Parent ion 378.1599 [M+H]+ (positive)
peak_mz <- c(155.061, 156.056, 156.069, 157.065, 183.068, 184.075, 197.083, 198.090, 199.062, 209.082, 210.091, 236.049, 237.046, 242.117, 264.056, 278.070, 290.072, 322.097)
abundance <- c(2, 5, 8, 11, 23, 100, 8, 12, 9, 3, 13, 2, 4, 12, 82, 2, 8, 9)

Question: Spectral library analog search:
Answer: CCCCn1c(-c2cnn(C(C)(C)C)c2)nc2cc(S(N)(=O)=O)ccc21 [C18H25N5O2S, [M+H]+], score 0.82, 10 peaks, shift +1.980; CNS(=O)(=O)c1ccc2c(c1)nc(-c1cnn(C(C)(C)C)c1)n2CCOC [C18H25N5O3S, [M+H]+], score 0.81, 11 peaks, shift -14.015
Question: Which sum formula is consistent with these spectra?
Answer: C17H23N5O3S
Question: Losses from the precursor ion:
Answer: C4H8 (butene) to 322.097
Question: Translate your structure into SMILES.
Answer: COCCn1c(-c2cnn(C(C)(C)C)c2)nc2cc(S(N)(=O)=O)ccc21
Question: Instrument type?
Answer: Bruker timsTOF Pro 2
Question: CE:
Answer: 60 eV
Question: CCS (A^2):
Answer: 197.1
